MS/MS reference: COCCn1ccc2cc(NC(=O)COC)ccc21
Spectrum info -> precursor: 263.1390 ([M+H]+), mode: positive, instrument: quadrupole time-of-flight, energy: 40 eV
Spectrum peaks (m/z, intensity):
**HIGH** 145.0766 [C9H9N2+] 171.0924 [C11H11N2+] 144.0767
**MID** 143.0736 [C10H9N+] 203.1184 [C12H15N2O+] 158.0840 [C10H10N2+] 157.0767 [C10H9N2+] 130.0659 [C9H8N+] 156.0690 [C10H8N2+] 172.0648 [C10H8N2O+] 143.0611 [C9H7N2+]
CCS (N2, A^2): 163.4
